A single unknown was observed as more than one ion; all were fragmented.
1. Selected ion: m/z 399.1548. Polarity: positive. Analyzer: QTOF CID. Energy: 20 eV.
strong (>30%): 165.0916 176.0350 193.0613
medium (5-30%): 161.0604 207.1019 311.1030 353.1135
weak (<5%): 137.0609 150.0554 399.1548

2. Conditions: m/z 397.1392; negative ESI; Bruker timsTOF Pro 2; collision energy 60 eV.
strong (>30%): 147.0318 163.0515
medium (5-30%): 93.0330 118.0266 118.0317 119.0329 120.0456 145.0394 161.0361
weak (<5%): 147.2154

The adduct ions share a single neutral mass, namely 398.1475 from 399.1548 as [M+H]+, 398.1465 from 397.1392 as [M-H]-.
{"formula": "C21H22N2O6", "fragments": "from the [M-H]- precursor, 163.0515 C8H7N2O2-, 161.0361 C8H5N2O2-, 145.0394 C8H5N2O-, 120.0456 C7H6NO-, 93.0330 C6H5O-", "smiles": "CCOC(=O)CC(NC(=O)c1ccc2c(c1)OCC(=O)N2)c1cccc(OC)c1", "name": "ethyl 3-(3-methoxyphenyl)-3-[(3-oxo-3,4-dihydro-2H-1,4-benzoxazin-7-yl)formamido]propanoate"}
